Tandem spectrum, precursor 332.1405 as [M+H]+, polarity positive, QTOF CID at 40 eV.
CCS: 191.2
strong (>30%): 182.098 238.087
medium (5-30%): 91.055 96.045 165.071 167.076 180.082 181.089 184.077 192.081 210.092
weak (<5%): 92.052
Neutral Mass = 331.1321
Formula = C20H17N3O2
Smiles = C(=O)(Nc1ccccn1)c1cccc(NC(=O)Cc2ccccc2)c1
